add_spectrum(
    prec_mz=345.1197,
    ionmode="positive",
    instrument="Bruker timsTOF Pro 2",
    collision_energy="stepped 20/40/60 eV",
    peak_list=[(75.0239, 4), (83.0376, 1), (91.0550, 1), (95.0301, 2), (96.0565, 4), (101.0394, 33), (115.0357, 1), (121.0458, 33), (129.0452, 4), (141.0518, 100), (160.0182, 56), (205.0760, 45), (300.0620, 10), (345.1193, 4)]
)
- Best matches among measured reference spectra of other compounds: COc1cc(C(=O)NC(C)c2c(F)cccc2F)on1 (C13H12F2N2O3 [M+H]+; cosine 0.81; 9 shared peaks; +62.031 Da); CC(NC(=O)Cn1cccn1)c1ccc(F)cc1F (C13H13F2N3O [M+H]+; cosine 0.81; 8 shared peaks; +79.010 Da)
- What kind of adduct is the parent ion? [M+H]+
- Deduce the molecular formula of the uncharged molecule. C14H18F2N4O2S
- Determine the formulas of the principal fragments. 300.0620 C12H12F2N3O2S+, 141.0518 C8H7F2+
- Hydrogen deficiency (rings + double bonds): 7
- Proposed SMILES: CC(c1ccc(F)cc1F)n1cc(CCS(=O)(=O)N(C)C)nn1
